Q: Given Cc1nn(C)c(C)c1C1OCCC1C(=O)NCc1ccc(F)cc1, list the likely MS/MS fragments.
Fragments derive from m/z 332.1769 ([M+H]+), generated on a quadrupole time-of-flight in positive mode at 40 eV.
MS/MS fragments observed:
# small, <5%
332.178 [C18H23FN3O2+]	151.124 [C9H15N2+]	150.116	149.108	123.093	83.031
# medium, 5-30%
181.134	163.124	111.093 [C6H11N2+]
# large, >30%
109.046 [C7H6F+]
